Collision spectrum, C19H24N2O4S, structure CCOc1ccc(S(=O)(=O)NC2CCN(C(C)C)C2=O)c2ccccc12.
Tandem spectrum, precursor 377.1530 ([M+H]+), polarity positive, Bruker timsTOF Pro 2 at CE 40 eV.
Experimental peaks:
115.0553:9[C9H7+] 131.0503:5 143.0499:50[C10H7O+] 159.0448:100 171.0813:90[C12H11O+] 187.0760:24 191.0172:10[C10H7O2S+] 219.0484:4[C12H11O2S+]
